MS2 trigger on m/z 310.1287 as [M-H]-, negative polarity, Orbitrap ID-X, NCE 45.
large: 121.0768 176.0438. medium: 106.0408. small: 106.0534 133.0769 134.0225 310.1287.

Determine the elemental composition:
C14H16F3N5
Proposed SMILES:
Cc1cc(C(F)(F)F)nc(N2CCC(c3ncc[nH]3)CC2)n1
